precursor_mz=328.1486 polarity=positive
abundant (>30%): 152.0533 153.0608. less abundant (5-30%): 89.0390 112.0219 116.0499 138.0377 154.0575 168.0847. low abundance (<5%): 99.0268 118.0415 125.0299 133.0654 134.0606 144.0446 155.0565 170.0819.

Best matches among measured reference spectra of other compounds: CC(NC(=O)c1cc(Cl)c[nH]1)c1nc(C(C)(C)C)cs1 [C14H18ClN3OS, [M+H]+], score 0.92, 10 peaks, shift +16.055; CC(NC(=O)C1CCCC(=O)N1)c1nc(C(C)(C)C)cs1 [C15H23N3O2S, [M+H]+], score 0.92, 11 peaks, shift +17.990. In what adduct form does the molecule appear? [M+H]+. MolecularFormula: C18H21N3OS. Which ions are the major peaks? 168.0847 C9H14NS+, 153.0608 C8H11NS+, 152.0533 C8H10NS+, 138.0377 C7H8NS+, 116.0499 C8H6N+. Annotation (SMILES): c1(C(=O)NC(C)c2nc(C(C)(C)C)cs2)cccc(CC#N)c1. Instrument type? Bruker timsTOF Pro 2. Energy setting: 60 eV. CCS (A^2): 183.2.
